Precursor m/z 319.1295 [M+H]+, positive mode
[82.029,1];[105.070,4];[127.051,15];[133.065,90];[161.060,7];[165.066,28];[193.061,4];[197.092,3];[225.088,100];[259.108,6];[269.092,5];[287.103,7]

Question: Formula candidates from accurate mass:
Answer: C16H18N2O5 (+2.0 ppm), C17H14N6O (-2.2 ppm), C12H25F2O3PS (-2.5 ppm), C10H20F2N2O7 (-5.1 ppm), C15H21F2O3P (+8.1 ppm); 56 CHNOPSFCl formulas within 10 ppm
Question: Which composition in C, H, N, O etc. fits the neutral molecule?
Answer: C16H18N2O5
Question: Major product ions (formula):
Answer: 225.088 C10H13N2O4+; 165.066 C8H9N2O2+; 161.060 C10H9O2+; 133.065 C9H9O+; 127.051 C5H7N2O2+
Question: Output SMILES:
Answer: c1ccccc1OCC(C)(NC(=O)c1cc(C)no1)C(=O)OC
Question: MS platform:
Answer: Bruker timsTOF Pro 2
Question: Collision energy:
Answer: 20 eV
Question: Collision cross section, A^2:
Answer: 174.9
